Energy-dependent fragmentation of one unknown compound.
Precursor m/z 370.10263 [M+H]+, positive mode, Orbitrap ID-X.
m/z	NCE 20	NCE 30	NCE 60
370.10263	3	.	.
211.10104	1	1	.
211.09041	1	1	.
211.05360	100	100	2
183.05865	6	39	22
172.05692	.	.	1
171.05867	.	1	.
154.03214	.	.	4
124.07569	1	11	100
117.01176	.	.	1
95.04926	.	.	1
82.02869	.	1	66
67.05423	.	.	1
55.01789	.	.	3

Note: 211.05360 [C9H11N2O2S+] is the top peak at low CE, replaced by 124.07569 [C7H10NO+] once the energy is high.
FORMULA	C16H17F2N3O3S
CLASS	Benzenoids > Benzene and substituted derivatives > Anilides
SMILES	CCCc1cc(=O)[nH]c(SCC(=O)Nc2ccc(OC(F)F)cc2)n1
NAME	MMP-9-IN-1
